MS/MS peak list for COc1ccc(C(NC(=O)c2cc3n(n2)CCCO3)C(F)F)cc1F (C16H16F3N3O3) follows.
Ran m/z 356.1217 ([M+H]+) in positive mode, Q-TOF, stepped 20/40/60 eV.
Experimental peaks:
strong (>30%): 189.0528 [C9H8F3O+] 151.0507 [C7H7N2O2+] 139.0557 [C8H8FO+]
medium (5-30%): 127.0358
weak (<5%): 174.0291 159.0421 [C8H6F3+] 149.0403 141.0515 [C8H7F2+] 109.0453 [C7H6F+]
